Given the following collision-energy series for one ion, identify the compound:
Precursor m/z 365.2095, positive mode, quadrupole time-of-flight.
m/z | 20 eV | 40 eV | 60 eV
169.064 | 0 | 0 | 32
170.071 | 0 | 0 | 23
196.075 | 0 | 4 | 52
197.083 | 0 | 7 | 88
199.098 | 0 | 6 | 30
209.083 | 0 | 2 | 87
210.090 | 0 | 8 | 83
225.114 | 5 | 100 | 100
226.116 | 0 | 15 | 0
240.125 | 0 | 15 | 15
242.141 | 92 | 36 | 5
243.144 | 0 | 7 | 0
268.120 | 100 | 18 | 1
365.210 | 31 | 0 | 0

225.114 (C13H13N4+) becomes the base peak at high energy, while 268.120 (C14H14N5O+) holds that role at low energy.
1. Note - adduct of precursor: [M+H]+
2. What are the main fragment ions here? 268.120 C14H14N5O+; 242.141 C13H16N5+; 240.125 C13H14N5+; 225.114 C13H13N4+; 209.083 C12H9N4+; 199.098 C11H11N4+; 197.083 C11H9N4+; 170.071 C10H8N3+
3. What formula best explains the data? C20H24N6O
4. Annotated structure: O=C(NC1CC=CCC1)N1CCC(c2nccc(-c3cncnc3)n2)CC1
5. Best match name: 4-{[4,5'-bipyrimidin]-2-yl}-N-(cyclohex-3-en-1-yl)piperidine-1-carboxamide
